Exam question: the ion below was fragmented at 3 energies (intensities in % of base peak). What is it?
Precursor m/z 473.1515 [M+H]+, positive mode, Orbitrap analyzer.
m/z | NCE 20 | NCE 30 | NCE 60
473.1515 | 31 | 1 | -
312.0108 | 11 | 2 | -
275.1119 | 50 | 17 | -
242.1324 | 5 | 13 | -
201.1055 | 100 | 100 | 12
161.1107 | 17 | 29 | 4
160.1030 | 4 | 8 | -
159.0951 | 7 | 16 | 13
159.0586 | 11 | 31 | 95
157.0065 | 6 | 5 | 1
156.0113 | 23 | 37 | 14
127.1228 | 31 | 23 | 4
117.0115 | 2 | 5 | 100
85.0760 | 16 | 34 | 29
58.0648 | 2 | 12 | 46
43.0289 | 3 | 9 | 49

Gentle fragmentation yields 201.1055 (C9H17N2OS+) as the main ion, while stronger fragmentation makes 117.0115 (C3H5N2OS+) the main ion.
Q: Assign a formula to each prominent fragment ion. 242.1324 C11H20N3OS+; 201.1055 C9H17N2OS+; 161.1107 C7H17N2S+; 159.0951 C7H15N2S+; 159.0586 C6H11N2OS+; 156.0113 C6H6NO2S+; 127.1228 C7H15N2+; 117.0115 C3H5N2OS+
So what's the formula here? C19H28N4O6S2
Resolved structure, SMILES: CC(=O)OCC1=C(C(=O)O)N2C(=O)C(NC(=O)CSC(=NC(C)C)NC(C)C)C2SC1
Compound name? Cefathiamidine
